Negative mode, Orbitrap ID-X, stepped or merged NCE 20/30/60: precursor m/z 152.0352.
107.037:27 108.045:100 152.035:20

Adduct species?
[M-H]-
Which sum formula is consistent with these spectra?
C7H7NO3
Which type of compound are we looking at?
Benzenoids > Benzene and substituted derivatives > Benzoic acids and derivatives
Any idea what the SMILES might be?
Nc1cc(C(=O)O)ccc1O
Name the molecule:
3-Amino-4-hydroxybenzoic acid
Which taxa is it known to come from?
Streptomyces griseus
